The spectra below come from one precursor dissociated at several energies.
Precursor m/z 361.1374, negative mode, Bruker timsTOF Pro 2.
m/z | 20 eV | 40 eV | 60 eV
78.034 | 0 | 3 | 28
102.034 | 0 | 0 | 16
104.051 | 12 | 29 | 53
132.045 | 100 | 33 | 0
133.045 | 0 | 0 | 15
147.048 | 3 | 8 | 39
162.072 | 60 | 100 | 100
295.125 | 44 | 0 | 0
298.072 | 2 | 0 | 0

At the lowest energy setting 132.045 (C8H6NO-) is the base peak; at the highest, 162.072 (C10H9FN-) is.
Adduct	[M+HCOO]-
Fragments	295.125 C18H16FN2O-; 162.072 C10H9FN-; 133.045 C9H6F-; 132.045 C8H6NO-; 104.051 C7H6N-; 78.034 C5H4N-
Formula	C18H18F2N2O
Smiles	O=C(CCc1ccncc1)NCC1(c2ccc(F)cc2F)CC1
